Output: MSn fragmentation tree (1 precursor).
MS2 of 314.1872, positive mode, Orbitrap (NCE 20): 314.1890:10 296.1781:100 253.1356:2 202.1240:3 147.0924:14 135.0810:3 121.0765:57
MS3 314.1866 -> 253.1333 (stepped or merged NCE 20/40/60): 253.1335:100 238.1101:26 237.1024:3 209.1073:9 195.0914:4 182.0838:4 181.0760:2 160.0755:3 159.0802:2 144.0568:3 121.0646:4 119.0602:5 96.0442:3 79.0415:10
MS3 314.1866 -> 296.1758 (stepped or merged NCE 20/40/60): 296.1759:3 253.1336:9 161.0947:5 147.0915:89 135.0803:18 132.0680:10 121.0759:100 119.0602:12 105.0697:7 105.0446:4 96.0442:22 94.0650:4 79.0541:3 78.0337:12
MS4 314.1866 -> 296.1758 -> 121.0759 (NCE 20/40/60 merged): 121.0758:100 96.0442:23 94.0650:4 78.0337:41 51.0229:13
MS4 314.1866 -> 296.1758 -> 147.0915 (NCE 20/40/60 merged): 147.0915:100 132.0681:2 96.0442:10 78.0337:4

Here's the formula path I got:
C18H24N3O2+ -(C2H7NO)-> C16H17N2O+
C18H24N3O2+ -(H2O)-> C18H22N3O+ -(C11H13NO)-> C7H9N2+
C18H24N3O2+ -(H2O)-> C18H22N3O+ -(C9H11NO)-> C9H11N2+
Q: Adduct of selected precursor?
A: [M+H]+
Q: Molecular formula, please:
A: C18H23N3O2
Q: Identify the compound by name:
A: 1-(4-METHOXYPHENYL)-2-[4-(PYRIDIN-2-YL)PIPERAZIN-1-YL]ETHAN-1-OL
Q: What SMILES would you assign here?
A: COc1ccc(C(O)CN2CCN(c3ccccn3)CC2)cc1
